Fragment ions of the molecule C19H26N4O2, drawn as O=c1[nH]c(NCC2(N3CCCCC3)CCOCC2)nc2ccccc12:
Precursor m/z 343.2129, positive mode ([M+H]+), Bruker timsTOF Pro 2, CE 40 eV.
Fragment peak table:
strong, > 30 %	86.097 [C5H12N+],97.065 [C6H9O+],162.067 [C8H8N3O+],182.155 [C11H20NO+],228.113 [C13H14N3O+],258.124 [C14H16N3O2+]
medium, 5–30 %	145.040 [C8H5N2O+]
